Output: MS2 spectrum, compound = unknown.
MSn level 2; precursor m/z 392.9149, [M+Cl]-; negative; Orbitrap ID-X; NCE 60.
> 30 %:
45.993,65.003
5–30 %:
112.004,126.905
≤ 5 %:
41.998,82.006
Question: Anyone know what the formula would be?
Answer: C11H7IN2O4
Question: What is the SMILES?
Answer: c1cc(I)ccc1NC(=O)c1ccc([N+](=O)[O-])o1
